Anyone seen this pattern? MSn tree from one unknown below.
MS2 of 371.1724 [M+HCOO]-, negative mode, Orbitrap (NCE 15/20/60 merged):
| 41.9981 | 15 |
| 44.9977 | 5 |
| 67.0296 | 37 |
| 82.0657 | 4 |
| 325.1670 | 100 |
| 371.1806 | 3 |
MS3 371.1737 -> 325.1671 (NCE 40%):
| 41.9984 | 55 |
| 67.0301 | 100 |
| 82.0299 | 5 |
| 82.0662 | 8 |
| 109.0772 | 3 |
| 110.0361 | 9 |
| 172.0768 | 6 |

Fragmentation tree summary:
C19H23N4O4- -(CH2O2)-> C18H21N4O2-
FORMULA	C18H22N4O2
SMILES	CC(C)n1nccc1C(=O)NC1CCC(=O)NC1c1ccccc1
NAME	rac-N-[(2R,3S)-6-oxo-2-phenylpiperidin-3-yl]-1-(propan-2-yl)-1H-pyrazole-5-carboxamide
